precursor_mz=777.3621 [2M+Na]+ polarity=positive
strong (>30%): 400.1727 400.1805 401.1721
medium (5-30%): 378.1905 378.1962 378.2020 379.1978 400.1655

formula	C21H23N5O2
rdbe	13
instrument	Bruker timsTOF Pro 2
collision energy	20 eV
ccs	264.1
